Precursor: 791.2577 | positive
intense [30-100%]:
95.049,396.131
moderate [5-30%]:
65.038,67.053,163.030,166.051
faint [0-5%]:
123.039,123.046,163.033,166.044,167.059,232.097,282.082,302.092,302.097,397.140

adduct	[2M+H]+
formula	C19H17F4N3O2
fragments	163.030 C8H4FN2O+, 95.049 C6H7O+, 65.038 C5H5+
smiles	CC(C)C#CC(=O)N1CCC(c2nc(-c3ccc(F)cc3)no2)(C(F)(F)F)C1
name	1-{3-[3-(4-fluorophenyl)-1,2,4-oxadiazol-5-yl]-3-(trifluoromethyl)pyrrolidin-1-yl}-4-methylpent-2-yn-1-one
instrument	Bruker timsTOF Pro 2
collision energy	60 eV
ccs	278.6
